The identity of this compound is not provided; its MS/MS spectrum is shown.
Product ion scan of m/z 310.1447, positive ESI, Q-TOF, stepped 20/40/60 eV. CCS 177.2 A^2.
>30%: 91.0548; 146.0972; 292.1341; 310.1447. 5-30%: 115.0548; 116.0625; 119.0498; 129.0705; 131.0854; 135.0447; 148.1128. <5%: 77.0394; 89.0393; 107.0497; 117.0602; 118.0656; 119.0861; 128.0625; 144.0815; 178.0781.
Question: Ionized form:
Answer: [M+H]+
Question: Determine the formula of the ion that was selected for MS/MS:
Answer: C19H20NO3+
Question: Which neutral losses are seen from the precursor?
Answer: H2O (water) to 292.1341
Question: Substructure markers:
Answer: 91.0548 = benzyl/tropylium, 77.0394 = phenyl
Question: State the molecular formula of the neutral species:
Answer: C19H19NO3
Question: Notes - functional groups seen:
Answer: carboxylic acid; amide; benzene ring
Question: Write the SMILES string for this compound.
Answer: CC1Cc2ccccc2CN1C(=O)Cc1cccc(C(=O)O)c1
